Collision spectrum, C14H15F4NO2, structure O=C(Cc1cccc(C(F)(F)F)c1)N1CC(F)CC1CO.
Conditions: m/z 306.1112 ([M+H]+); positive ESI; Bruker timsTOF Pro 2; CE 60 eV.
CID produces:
strong (>30%): 109.045 159.042
medium (5-30%): 82.066 102.072 119.030 139.036
weak (<5%): 67.043 80.050 83.030 99.023 120.082
Ion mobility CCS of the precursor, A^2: 164.5
